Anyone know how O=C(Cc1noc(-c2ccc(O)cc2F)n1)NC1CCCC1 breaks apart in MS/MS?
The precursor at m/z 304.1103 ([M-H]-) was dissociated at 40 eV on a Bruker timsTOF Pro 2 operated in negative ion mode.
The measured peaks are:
76.020:32 104.014:100 107.018:2 110.018:5 124.021:9 135.013:35
136.020:20 149.027:5 150.036:15 152.016:67 172.027:3 178.018:9
192.034:25
CCS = 172.7
